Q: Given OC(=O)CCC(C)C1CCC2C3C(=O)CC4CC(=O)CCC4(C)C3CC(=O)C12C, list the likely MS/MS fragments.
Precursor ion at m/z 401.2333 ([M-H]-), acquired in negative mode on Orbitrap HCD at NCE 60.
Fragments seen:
- ABUNDANT (>30%): 249.148 [C15H21O3-],215.143 [C15H19O-],147.081 [C10H11O-],109.065 [C7H9O-],69.034 [C4H5O-],71.050 [C4H7O-],121.065 [C8H9O-],205.159 [C14H21O-]
- LESS ABUNDANT (5-30%): 120.057 [C8H8O-],231.138 [C15H19O2-],269.190 [C19H25O-],331.190 [C20H27O4-]
